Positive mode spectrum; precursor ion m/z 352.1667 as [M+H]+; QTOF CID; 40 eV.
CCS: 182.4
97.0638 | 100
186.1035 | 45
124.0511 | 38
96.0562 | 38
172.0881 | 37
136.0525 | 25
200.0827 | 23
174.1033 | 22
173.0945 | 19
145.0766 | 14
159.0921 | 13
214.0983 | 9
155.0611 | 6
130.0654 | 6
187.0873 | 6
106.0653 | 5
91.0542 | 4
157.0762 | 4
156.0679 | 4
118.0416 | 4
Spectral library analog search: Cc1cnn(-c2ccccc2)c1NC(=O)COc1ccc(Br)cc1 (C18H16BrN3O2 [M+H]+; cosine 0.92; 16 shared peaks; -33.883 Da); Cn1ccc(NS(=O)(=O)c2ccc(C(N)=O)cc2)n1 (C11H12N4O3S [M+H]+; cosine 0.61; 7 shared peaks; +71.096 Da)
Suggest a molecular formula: C20H21N3O3
Main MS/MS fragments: 186.1035 C11H12N3+; 124.0511 C5H6N3O+; 97.0638 C6H9O+
Assigned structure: COc1cc(C)ccc1OCC(=O)Nc1c(C)cnn1-c1ccccc1
